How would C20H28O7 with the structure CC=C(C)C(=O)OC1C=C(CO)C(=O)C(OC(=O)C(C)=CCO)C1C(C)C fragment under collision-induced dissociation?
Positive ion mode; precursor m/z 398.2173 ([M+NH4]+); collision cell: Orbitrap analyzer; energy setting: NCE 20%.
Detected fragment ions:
83.0488 999 C5H7O+
99.0437 670 C5H7O2+
265.1435 603 C15H21O4+
71.0488 424 C4H7O+
263.1278 313 C15H19O4+
165.0910 270 C10H13O2+
247.1328 238 C15H19O3+
123.0438 121 C7H7O2+
55.0540 82 C4H7+
137.0956 51 C9H13O+
235.1331 34 C14H19O3+
147.0806 32 C10H11O+
